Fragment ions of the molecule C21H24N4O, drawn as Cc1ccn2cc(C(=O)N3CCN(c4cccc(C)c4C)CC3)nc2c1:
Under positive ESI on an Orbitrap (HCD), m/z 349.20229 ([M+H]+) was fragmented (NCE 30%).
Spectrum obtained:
strong (above 30% of base peak): [202.09757]
medium (5-30%): [228.11342 306.16048 349.20225]
weak (below 5%): [159.05565 331.19201]
